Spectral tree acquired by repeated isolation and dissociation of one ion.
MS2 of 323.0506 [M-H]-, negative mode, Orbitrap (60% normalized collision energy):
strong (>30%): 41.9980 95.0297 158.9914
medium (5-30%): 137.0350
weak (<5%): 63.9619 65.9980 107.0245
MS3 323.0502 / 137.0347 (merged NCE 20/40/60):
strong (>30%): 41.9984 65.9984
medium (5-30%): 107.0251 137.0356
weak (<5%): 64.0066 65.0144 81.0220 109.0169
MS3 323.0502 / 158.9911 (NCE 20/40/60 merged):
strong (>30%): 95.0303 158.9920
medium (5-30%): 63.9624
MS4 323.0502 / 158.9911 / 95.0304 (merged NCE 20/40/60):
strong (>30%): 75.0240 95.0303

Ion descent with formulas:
C14H12FN2O4S-, minus C8H7FO2S gives C6H5N2O2-
Question: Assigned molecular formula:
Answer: C14H13FN2O4S
Question: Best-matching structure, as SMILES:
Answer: Cc1cc(C(=O)N2CC(S(=O)(=O)c3ccc(F)cc3)C2)no1
